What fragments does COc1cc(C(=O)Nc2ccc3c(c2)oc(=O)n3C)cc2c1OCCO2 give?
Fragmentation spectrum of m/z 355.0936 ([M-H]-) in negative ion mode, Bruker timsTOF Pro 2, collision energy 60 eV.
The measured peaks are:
intense: 175.015 [C8H3N2O3-], 240.018, 255.042. moderate: 120.009, 227.047, 283.035 [C14H7N2O5-], 211.051, 268.011, 196.025, 161.034 [C8H5N2O2-], 150.032 [C8H6O3-], 109.030 [C6H5O2-].
